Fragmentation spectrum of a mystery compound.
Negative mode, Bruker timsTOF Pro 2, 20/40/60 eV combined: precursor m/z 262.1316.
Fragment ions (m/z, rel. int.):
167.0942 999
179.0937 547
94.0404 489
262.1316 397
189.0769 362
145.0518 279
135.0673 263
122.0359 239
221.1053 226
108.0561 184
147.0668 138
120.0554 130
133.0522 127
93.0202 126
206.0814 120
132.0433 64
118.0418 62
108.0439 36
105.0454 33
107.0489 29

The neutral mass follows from [M-H]- as 262.1316 + 1.0073 = 263.1389 Da.
At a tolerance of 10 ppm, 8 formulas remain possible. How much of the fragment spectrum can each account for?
C12H17N5O2 +2.5 ppm, 84%
C12H25NOS2 +4.3 ppm, 51%
C7H18ClN9 +5.7 ppm, 52%
C11H21NO6 +7.6 ppm, 68%
The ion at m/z 94.0404 discriminates the candidates: C12H17N5O2 gives C4H4N3-, while C11H21NO6 offers no subformula.
Selected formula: C12H17N5O2 (error +2.5 ppm, RDBE 7).
Fragment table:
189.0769 C9H9N4O-, loss of C3H7NO
179.0937 C8H11N4O-, loss of C4H5NO
167.0942 C7H11N4O-, loss of C5H5NO
145.0518 C7H5N4-, loss of C5H11NO2
94.0404 C4H4N3-, loss of C8H12N2O2
With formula C12H17N5O2, the structure that explains the spectrum is COC1CC(c2ncn[nH]2)N(Cc2cc(C)no2)C1.
